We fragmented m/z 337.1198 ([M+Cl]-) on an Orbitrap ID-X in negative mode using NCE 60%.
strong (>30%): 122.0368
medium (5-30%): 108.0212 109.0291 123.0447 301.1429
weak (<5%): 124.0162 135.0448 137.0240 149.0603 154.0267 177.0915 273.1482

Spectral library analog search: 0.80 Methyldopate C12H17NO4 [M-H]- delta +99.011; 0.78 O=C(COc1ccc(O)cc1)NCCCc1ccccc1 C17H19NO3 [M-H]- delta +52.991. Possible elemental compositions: C12H23N4O3P (-1.3 ppm), C16H21F3O2 (+3.4 ppm), C18H22O4 (-4.7 ppm); 13 CHNOPSFCl formulas within 5 ppm. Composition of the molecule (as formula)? C18H22O4. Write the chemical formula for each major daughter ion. 301.1429 C18H21O4-; 123.0447 C7H7O2-; 122.0368 C7H6O2-; 109.0291 C6H5O2-; 108.0212 C6H4O2-. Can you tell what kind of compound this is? Dibenzylbutane lignans. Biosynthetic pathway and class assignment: Shikimates and Phenylpropanoids; Lignans. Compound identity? Masoprocol. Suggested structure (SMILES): CC(Cc1ccc(O)c(O)c1)C(C)Cc1ccc(O)c(O)c1.
